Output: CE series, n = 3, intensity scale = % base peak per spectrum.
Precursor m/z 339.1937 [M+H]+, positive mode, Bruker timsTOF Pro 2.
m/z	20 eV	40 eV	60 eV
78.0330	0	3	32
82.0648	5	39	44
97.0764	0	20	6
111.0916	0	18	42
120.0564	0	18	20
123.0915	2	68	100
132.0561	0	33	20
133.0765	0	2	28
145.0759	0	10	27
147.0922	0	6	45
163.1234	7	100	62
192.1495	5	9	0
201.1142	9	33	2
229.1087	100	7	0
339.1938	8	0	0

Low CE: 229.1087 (C12H13N4O+) most intense. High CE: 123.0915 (C7H11N2+) most intense.
FRAGMENTS: 229.1087 C12H13N4O+; 201.1142 C11H13N4+; 163.1234 C10H15N2+; 147.0922 C9H11N2+; 145.0759 C9H9N2+; 133.0765 C8H9N2+; 132.0561 C7H6N3+; 123.0915 C7H11N2+
FORMULA: C18H22N6O
SMILES: Cc1nn(C)c(C)c1C1CCCN1Cc1nc(-c2cccnc2)no1
